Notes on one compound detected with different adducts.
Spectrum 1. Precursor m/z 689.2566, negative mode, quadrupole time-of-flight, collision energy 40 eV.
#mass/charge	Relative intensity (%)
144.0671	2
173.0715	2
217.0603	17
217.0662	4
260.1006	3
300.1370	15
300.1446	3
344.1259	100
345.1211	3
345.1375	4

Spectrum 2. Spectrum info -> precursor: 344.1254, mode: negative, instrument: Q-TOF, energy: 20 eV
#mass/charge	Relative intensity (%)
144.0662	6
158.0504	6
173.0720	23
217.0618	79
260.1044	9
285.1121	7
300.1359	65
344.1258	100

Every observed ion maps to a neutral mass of 345.1319 from 689.2566 as [2M-H]-, 345.1327 from 344.1254 as [M-H]-.
- Formula: C17H19N3O5
- Assign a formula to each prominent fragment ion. from the [M-H]- precursor, 300.1359 C16H18N3O3-; 260.1044 C13H14N3O3-; 173.0720 C10H9N2O-; 158.0504 C9H6N2O-; 144.0662 C6H10NO3-
- What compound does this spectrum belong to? 2-{4-[3-(4-methoxyphenyl)-1H-pyrazole-4-carbonyl]morpholin-2-yl}acetic acid
- Which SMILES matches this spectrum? COc1ccc(-c2n[nH]cc2C(=O)N2CCOC(CC(=O)O)C2)cc1
